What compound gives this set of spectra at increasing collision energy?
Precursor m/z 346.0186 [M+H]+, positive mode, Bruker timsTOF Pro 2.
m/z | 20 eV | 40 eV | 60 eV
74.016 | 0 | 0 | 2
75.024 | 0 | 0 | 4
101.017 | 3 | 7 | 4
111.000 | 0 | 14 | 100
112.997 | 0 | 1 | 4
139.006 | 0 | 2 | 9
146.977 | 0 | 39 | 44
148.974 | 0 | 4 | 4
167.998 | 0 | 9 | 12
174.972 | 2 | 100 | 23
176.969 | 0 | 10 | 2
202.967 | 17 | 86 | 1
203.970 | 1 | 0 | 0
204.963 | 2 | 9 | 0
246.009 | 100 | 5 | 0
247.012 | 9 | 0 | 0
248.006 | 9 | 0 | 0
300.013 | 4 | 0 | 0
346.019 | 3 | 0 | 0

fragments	174.972 C7H5Cl2O+, 146.977 C6H5Cl2+, 111.000 C6H4Cl+
formula	C13H13Cl2N3O2S
smiles	c1(C)nnc(CN(C)C(C(=O)O)c2ccc(Cl)c(Cl)c2)s1
